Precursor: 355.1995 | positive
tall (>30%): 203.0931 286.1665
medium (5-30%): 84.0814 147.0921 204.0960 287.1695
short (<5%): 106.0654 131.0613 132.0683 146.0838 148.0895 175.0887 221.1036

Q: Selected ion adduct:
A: [M+H]+
Q: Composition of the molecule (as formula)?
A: C17H22N8O
Q: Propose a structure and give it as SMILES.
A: Cc1nn(C)c(C)c1-c1cc(C(=O)N2CCCC2Cn2cncn2)[nH]n1
Q: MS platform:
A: Bruker timsTOF Pro 2
Q: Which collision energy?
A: 40 eV
Q: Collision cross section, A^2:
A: 191.2
